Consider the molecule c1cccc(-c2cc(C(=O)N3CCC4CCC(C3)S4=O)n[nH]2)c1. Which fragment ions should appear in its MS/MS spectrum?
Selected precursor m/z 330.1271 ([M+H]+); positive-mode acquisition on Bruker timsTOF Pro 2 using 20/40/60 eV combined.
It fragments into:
89.039	3
91.055	4
110.097	2
115.055	10
116.050	22
125.043	3
142.069	12
143.062	3
160.080	3
171.056	100
188.083	5
200.083	3
280.146	4
294.107	3
312.118	12
330.128	29
CCS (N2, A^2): 180.1
